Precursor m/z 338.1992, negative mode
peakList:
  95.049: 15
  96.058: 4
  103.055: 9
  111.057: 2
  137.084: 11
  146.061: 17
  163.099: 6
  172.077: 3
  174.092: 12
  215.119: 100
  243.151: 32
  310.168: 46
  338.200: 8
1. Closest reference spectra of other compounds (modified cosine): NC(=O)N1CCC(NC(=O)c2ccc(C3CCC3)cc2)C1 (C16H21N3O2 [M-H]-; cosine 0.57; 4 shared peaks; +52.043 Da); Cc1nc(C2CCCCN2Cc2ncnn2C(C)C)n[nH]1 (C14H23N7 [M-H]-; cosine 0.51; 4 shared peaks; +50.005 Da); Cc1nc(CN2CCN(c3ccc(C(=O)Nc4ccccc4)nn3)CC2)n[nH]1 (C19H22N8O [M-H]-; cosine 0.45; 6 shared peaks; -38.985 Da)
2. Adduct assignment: [M-H]-
3. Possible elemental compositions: C19H25N5O (+1.7 ppm), C16H26FN5O2 (-1.7 ppm), C11H29N7O3S (+3.6 ppm), C19H30FNOS (+9.6 ppm); 22 CHNOPSFCl formulas within 10 ppm
4. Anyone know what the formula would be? C19H25N5O
5. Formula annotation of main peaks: 310.168 C17H20N5O-; 243.151 C15H19N2O-; 215.119 C13H15N2O-
6. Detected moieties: amide, tertiary amine, benzene ring, piperazine
7. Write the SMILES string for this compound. c1cc(C2CCC2)ccc1C(=O)N1CCN(Cc2n[nH]c(C)n2)CC1
8. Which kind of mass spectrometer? Bruker timsTOF Pro 2
9. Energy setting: 40 eV
10. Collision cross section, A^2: 199.2
